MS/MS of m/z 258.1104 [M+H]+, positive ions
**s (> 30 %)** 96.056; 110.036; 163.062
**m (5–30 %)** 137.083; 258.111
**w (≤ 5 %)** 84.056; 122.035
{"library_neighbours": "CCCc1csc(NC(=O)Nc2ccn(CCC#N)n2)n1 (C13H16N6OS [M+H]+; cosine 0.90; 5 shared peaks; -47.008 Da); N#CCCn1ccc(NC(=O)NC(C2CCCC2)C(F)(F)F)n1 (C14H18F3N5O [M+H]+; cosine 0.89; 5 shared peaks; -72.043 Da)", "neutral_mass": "257.1025", "candidate_formulas": "C11H11N7O (+2.4 ppm), C9H16N5O2P (-4.0 ppm), C11H19N3S2 (+4.2 ppm), C10H16ClN5O (-4.7 ppm), C15H15NO3 (-8.1 ppm); 22 CHNOPSFCl formulas within 10 ppm", "formula": "C11H11N7O", "smiles": "c1(NC(=O)Nc2cccnn2)ccn(CCC#N)n1", "instrument": "Bruker timsTOF Pro 2", "collision_energy": "20 eV", "ccs": "150.6"}
